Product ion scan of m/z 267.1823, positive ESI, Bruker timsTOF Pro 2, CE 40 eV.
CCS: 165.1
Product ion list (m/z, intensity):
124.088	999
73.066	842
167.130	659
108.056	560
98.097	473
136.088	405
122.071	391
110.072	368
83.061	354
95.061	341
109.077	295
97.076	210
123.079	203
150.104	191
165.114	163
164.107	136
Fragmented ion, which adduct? [M+H]+. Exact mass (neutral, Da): 266.1743. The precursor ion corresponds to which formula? C13H23N4O2+. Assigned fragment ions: 167.130 C8H15N4+; 136.088 C7H10N3+; 124.088 C6H10N3+; 122.071 C6H8N3+; 110.072 C5H8N3+; 108.056 C5H6N3+; 98.097 C6H12N+; 73.066 C4H9O+. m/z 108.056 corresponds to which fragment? C5H6N3+. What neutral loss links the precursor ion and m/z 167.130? C5H8O2. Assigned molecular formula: C13H22N4O2. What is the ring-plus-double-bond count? 5. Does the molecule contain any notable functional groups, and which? amide; methoxy; aniline nitrogen; piperazine; pyrazole. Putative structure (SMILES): n1cc(N2CCN(C(=O)C(CC)OC)CC2)cn1C.
